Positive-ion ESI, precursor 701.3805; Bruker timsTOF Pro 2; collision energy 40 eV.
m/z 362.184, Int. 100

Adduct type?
[2M+Na]+
MolecularFormula:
C20H25N3O2
Which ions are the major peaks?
362.184 C20H25N3NaO2+
